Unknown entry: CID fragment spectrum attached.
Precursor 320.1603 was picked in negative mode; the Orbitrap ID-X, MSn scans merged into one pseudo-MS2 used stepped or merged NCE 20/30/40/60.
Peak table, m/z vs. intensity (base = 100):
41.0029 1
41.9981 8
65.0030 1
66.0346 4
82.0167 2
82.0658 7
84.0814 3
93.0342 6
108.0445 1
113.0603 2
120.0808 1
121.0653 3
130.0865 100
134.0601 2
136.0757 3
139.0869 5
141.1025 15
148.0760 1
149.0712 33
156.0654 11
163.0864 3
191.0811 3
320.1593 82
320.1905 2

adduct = [M-H]-
formula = C16H23N3O4
smiles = CC(C)CC(NC(=O)Cn1nc2c(cc1=O)CCCC2)C(=O)O
